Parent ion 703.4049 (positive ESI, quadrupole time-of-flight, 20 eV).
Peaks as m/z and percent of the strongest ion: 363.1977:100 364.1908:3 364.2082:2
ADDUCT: [2M+Na]+
NEUTRAL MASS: 340.2075
FORMULA: C17H26F2N4O
PRECURSOR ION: C34H52F4N8NaO2+
